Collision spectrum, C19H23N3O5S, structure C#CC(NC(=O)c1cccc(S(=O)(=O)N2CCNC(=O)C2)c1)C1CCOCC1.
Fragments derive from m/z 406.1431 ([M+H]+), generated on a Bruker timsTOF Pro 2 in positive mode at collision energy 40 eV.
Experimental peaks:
tall [> 30 %] | 105.0338 / 168.9958 / 267.0436
medium [5–30 %] | 77.0387 / 83.0494 / 91.0544 / 93.0700 / 95.0856 / 99.0555 / 111.0807 / 121.0286 / 123.0805 / 191.0826 / 238.0652 / 239.0490 / 269.0420
Collision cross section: 193.2
